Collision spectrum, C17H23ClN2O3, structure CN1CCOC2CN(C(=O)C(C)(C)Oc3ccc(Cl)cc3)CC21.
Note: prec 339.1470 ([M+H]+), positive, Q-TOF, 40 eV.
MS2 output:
peak_mz & Intensity % & label \\
183.1498 & 100 & C10H19N2O+ \\
112.0759 & 52 & C6H10NO+ \\
108.0813 & 42 & C7H10N+ \\
136.0759 & 38 & C8H10NO+ \\
69.0335 & 21 & C4H5O+ \\
126.0918 & 20 & C7H12NO+ \\
211.1455 & 19 & C11H19N2O2+ \\
142.1104 & 17 & C7H14N2O+ \\
82.0650 & 16 & C5H8N+ \\
169.0417 & 15 & C9H10ClO+ \\
141.1021 & 12 & C7H13N2O+ \\
76.0758 & 10 & C3H10NO+ \\
